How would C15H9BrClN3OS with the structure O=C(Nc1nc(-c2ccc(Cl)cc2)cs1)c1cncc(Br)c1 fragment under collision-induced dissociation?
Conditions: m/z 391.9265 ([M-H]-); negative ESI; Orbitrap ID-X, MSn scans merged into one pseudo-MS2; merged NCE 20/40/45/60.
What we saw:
Major (>30%): m/z 78.9187	166.9726	223.9466	391.9270
Moderate (5-30%): m/z 41.9984	57.9753	180.9407	199.9174	206.9787	207.9866	234.9737	254.9235
